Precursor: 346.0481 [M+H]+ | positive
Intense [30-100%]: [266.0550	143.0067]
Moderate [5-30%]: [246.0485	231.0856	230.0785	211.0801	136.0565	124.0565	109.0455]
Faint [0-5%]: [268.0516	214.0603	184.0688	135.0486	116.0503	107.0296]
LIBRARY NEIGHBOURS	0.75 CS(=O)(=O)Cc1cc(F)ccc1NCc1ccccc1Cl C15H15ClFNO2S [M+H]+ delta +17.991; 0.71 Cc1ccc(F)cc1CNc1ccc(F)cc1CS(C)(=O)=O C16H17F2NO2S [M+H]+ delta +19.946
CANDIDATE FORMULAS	C15H14ClF2NO2S (+1.9 ppm), C10H15Cl2F2N5S (+4.3 ppm), C12H21Cl2NO2S2 (+5.1 ppm), C15H11ClF3NO3 (+8.3 ppm), C8H13F2N5O4S2 (+9.0 ppm); 112 CHNOPSFCl formulas within 10 ppm
FORMULA	C15H14ClF2NO2S
FRAGMENTS	266.0550 C14H11ClF2N+; 246.0485 C14H10ClFN+; 230.0785 C14H10F2N+
SMILES	CS(=O)(=O)Cc1cc(F)ccc1NCc1cc(Cl)ccc1F
INSTRUMENT	Bruker timsTOF Pro 2
COLLISION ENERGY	40 eV
CCS	172.0
